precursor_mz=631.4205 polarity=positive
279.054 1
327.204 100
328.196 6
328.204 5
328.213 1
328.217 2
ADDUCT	[2M+Na]+
FORMULA	C18H28N2O2
PRECURSOR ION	C36H56N4NaO4+
FRAGMENTS	327.204 C18H28N2NaO2+
SMILES	CCC(CO)N1CCN(C(=O)Cc2cc(C)ccc2C)CC1
INSTRUMENT	Bruker timsTOF Pro 2
COLLISION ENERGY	40 eV
CCS	259.2
